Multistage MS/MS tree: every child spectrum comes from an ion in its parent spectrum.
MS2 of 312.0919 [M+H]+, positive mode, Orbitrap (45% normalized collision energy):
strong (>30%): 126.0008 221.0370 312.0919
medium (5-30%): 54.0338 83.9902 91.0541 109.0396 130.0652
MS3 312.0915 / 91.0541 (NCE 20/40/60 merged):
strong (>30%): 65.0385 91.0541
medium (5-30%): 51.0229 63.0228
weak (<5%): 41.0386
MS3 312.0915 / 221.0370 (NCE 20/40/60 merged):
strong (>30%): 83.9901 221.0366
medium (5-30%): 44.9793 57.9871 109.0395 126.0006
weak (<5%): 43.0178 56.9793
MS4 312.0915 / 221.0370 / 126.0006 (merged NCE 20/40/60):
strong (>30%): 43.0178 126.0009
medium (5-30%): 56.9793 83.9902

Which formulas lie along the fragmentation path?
C15H14N5OS+, minus C8H7N5OS gives C7H7+
C15H14N5OS+, minus C7H7 gives C8H7N5OS+
Q: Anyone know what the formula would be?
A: C15H13N5OS
Q: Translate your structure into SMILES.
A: Cc1cc(-c2nn3c(CCc4ccccc4)nnc3s2)no1
